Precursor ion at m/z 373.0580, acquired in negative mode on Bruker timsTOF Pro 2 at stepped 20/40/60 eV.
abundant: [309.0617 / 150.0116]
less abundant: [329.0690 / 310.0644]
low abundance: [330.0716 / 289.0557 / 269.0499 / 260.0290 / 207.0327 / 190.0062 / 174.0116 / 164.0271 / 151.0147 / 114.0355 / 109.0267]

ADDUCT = [M-H]-
NEUTRAL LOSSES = CO2 (carbon dioxide) to 329.0690
FORMULA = C16H14ClF3N2O3
SMILES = C(F)(F)(F)C1(C(=O)O)CCN(C(=O)Cn2ccc3ccc(Cl)cc32)C1
NAME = 1-[2-(6-chloro-1H-indol-1-yl)acetyl]-3-(trifluoromethyl)pyrrolidine-3-carboxylic acid
